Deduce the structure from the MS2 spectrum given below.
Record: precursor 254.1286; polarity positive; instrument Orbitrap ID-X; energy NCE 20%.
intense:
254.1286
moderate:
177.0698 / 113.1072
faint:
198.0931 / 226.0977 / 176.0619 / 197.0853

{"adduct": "[M+H]+", "neutral_mass": "253.1215", "precursor_ion": "C15H16N3O+", "fragments": "226.0977 C13H12N3O+", "neutral_losses": "C2H4 (ethylene) to 226.0977", "formula": "C15H15N3O", "rdbe": "10", "class": "Benzoquinolines", "groups": "aniline nitrogen, benzene ring, pyridine", "name": "Ethacridine", "smiles": "CCOc1ccc2nc3cc(N)ccc3c(N)c2c1"}
